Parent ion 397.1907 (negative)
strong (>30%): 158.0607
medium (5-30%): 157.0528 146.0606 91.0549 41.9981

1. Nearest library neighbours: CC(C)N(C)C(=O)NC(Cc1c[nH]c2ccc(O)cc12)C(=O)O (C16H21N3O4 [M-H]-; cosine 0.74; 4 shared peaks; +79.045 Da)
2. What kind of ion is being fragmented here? [M-H]-
3. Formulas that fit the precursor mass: C17H33F2N2O2PS (+2.8 ppm), C26H26N2O2 (-3.6 ppm), C17H28FN6O2P (-3.9 ppm); 43 CHNOPSFCl formulas within 5 ppm
4. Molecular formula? C26H26N2O2
5. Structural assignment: c1ccccc1CC(Cc1ccccc1)C(=O)NC(C)c1ccc2c(c1)CC(=O)N2
6. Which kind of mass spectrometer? Orbitrap ID-X
7. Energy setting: NCE 60%
